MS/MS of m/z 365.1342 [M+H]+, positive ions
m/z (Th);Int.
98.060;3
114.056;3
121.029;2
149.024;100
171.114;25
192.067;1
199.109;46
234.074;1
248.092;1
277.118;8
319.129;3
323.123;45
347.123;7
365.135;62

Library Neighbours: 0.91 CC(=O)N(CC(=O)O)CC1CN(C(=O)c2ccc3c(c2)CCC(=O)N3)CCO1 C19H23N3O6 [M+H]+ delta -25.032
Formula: C17H20N2O7
Smiles: c12cc(C(=O)N3CCOC(CN(CC(=O)O)C(C)=O)C3)ccc1OCO2
Instrument: Bruker timsTOF Pro 2
Collision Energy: 20 eV
Ccs: 181.8
